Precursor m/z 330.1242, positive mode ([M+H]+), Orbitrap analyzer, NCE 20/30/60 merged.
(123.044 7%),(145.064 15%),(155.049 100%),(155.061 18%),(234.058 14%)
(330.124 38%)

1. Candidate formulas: C12H17ClFN7O (+0.6 ppm), C20H15N3O2 (+1.5 ppm), C12H19N5O4S (+3.5 ppm); 31 CHNOPSFCl formulas within 5 ppm
2. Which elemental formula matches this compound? C20H15N3O2
3. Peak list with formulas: 155.049 C11H7O+
4. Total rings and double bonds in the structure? 15
5. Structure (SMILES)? O=C(NCc1n[nH]c(=O)c2ccccc12)c1ccc2ccccc2c1
